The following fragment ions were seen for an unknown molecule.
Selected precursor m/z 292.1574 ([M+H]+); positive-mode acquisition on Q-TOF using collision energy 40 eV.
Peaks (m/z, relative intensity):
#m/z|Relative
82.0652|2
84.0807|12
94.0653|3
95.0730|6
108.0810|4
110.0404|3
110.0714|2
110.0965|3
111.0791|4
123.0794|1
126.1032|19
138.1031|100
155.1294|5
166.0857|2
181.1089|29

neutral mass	291.1495
precursor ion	C14H19FN5O+
fragments	181.1089 C8H13N4O+; 155.1294 C7H15N4+; 138.1031 C7H12N3+; 126.1032 C6H12N3+; 94.0653 C6H8N+
formula	C14H18FN5O
rdbe	8
groups	urea; benzene ring; aryl fluoride
smiles	c1ccc(NC(=O)NCc2nnc(C(C)C)n2C)c(F)c1
